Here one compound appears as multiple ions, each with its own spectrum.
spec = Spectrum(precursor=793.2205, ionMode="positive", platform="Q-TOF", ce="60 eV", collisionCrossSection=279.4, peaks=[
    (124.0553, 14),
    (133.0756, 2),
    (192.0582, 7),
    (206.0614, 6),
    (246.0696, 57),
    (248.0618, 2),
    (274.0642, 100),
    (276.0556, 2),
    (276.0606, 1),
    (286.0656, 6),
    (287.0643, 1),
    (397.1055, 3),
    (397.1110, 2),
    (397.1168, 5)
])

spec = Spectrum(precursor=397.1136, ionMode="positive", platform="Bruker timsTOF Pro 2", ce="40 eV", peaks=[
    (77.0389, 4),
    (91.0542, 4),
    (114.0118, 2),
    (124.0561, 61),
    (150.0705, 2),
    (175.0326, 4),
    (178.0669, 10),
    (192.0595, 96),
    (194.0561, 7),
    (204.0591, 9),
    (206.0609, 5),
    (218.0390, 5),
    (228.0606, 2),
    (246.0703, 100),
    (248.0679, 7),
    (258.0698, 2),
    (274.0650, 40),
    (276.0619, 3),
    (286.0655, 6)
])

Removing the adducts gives 396.1066 from 793.2205 as [2M+H]+, 396.1063 from 397.1136 as [M+H]+.
1. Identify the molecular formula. C20H17FN4O2S
2. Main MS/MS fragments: from the [2M+H]+ precursor, 274.0642 C13H12N3O2S+, 246.0696 C12H12N3OS+, 206.0614 C11H9FNO2+, 124.0553 C7H7FN+
3. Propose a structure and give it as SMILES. O=C(Nc1nnc(Cc2ccccc2)s1)C1CC(=O)N(c2ccccc2F)C1
